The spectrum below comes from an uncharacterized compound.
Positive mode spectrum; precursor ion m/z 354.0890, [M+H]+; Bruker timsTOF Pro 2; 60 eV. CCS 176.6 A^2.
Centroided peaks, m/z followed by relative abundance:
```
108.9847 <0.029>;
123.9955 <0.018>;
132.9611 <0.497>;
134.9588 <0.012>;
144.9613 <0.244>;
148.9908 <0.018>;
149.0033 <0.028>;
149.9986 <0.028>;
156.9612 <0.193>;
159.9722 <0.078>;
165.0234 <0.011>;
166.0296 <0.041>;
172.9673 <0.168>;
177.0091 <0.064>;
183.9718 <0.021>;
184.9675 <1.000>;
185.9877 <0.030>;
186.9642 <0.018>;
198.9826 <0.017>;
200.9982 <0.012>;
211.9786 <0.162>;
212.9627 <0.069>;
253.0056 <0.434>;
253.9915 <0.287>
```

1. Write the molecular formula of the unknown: C15H17Cl2N5O
2. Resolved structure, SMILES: Cc1nc(C(=O)N2CCNCC2C)nn1-c1c(Cl)cccc1Cl
3. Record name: 1-[1-(2,6-dichlorophenyl)-5-methyl-1H-1,2,4-triazole-3-carbonyl]-2-methylpiperazine
